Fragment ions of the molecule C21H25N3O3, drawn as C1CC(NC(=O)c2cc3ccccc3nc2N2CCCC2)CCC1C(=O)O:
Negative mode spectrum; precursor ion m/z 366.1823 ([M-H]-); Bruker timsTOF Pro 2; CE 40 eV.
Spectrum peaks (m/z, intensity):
strong (>30%): 168.067 [C8H10NO3-] 169.076 [C11H9N2-]
medium (5-30%): 366.183 [C21H24N3O3-] 124.076 [C7H10NO-] 128.051 [C9H6N-]
weak (<5%): 167.061 [C11H7N2-]
